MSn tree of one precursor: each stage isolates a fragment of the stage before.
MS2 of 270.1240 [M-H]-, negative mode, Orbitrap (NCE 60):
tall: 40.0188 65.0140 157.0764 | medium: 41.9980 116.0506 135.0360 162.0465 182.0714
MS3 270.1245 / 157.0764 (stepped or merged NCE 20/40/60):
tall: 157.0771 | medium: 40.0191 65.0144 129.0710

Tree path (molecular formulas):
C15H16N3O2-, minus C5H7NO2 gives C10H9N2-
{"formula": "C15H17N3O2", "smiles": "Cc1ccc(-c2cc(C(=O)NC3(CO)CC3)[nH]n2)cc1"}
